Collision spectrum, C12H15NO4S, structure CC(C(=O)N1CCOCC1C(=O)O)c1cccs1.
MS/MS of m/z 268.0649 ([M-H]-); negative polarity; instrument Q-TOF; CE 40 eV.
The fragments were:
{"mass": [155.0158,137.0451,130.0514,111.0280,110.0201,96.0037,86.0605],
 "y": [4,3,100,26,2,20,4],
 "annotation": ["","","C5H8NO3-","C6H7S-","C6H6S-","C5H4S-","C4H8NO-"]}
Ion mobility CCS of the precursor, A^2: 161.6
